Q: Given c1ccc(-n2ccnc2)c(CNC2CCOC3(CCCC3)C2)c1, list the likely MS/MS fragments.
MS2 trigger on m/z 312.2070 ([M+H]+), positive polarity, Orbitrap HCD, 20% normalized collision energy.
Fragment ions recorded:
[109.1011, 6] C8H13+
[155.0603, 5] C10H7N2+
[157.0763, 7] C10H9N2+
[174.1027, 18] C10H12N3+
[200.1183, 24] C12H14N3+
[212.1183, 72] C13H14N3+
[230.1289, 100] C13H16N3O+
[312.2071, 90] C19H26N3O+
